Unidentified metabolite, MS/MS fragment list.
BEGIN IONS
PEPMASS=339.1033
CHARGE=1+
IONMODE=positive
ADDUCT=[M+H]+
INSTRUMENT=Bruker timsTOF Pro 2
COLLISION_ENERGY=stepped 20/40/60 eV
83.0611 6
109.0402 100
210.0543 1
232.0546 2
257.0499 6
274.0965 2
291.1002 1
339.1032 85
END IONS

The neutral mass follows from [M+H]+ as 339.1033 - 1.0073 = 338.0960 Da.
Mass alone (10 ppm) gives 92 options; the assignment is C16H14N6OS, error +3.1 ppm, RDBE 13.
Fragment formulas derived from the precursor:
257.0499 C12H9N4OS+, loss of C4H6N2
109.0402 C5H5N2O+, loss of C11H10N4S
83.0611 C4H7N2+, loss of C12H8N4OS
Rough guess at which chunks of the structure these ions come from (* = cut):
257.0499 *C(=O)Nc1c(C#N)c(SC)nn1-c1ccccc1
109.0402 *C(=O)c1ccnn1C
83.0611 *c1ccnn1C
Record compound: N-[4-cyano-3-(methylsulfanyl)-1-phenyl-1H-pyrazol-5-yl]-1-methyl-1H-pyrazole-5-carboxamide [C16H14N6OS] CSc1nn(-c2ccccc2)c(NC(=O)c2ccnn2C)c1C#N
